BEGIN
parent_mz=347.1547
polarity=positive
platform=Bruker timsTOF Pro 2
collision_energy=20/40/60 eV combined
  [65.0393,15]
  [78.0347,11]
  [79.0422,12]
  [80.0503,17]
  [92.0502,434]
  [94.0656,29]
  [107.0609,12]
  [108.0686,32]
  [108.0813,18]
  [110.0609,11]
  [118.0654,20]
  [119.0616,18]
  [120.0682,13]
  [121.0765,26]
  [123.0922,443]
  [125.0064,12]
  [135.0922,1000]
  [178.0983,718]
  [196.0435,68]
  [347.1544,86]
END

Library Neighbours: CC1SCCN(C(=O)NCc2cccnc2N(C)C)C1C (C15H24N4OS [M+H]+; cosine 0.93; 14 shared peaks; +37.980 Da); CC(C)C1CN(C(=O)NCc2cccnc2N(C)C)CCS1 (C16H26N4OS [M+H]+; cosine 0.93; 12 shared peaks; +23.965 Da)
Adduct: [M+H]+
Candidate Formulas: C22H19FN2O (-2.1 ppm), C17H22N4O2S (+3.1 ppm), C10H22F3N6O2P (-5.7 ppm); 67 CHNOPSFCl formulas within 10 ppm
Formula: C17H22N4O2S
Precursor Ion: C17H23N4O2S+
Fragments: 196.0435 C9H10NO2S+; 178.0983 C9H12N3O+; 135.0922 C8H11N2+; 123.0922 C7H11N2+; 92.0502 C6H6N+
Groups: urea; pyridine; morpholine; thiophene
Smiles: CN(C)c1ncccc1CNC(=O)N1CCOC(c2ccsc2)C1
Name: N-{[2-(dimethylamino)pyridin-3-yl]methyl}-2-(thiophen-3-yl)morpholine-4-carboxamide
